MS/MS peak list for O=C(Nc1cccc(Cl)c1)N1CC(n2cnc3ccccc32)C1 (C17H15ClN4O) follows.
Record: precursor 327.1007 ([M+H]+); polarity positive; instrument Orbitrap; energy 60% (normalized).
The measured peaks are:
56.0494 (100, C3H6N+), 92.0497 (2, C6H6N+), 119.0604 (80, C7H7N2+), 145.0762 (12, C9H9N2+)
